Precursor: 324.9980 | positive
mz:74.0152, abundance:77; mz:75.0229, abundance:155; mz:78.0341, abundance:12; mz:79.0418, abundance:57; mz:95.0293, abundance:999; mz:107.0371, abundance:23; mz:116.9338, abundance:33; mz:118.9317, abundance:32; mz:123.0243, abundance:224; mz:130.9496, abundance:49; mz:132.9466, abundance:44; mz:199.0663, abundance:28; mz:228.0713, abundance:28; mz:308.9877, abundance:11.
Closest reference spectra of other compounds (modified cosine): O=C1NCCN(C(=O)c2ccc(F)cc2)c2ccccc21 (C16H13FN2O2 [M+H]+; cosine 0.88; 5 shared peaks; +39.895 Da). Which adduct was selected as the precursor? [M+H]+. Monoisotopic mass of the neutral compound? 323.9910. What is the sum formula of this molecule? C13H10BrFN2O2. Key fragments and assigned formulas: 123.0243 C7H4FO+, 95.0293 C6H4F+, 79.0418 C5H5N+, 75.0229 C6H3+, 74.0152 C6H2+. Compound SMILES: Cn1cc(Br)c(=O)c(NC(=O)c2cccc(F)c2)c1. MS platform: Bruker timsTOF Pro 2. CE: 60 eV. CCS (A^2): 162.0.
